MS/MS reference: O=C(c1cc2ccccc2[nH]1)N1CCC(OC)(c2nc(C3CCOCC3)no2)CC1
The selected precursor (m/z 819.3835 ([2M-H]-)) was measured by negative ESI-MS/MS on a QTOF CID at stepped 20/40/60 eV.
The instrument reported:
#peak_mz	RA (%)
180.0812	7
224.0917	5
334.1553	7
377.1615	13
409.1878	100
CCS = 288.7
